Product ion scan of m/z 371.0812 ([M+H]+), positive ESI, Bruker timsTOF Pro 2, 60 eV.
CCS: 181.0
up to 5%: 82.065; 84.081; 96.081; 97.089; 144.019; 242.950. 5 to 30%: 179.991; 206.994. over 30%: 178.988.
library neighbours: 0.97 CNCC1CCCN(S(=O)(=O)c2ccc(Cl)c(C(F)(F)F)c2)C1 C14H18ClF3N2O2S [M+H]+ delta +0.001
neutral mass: 370.0730
formula: C14H18ClF3N2O2S
precursor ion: C14H19ClF3N2O2S+
fragments: 242.950 C7H3ClF3O2S+, 178.988 C7H3ClF3+, 96.081 C6H10N+
smiles: CNCC1CCN(S(=O)(=O)c2ccc(Cl)c(C(F)(F)F)c2)CC1
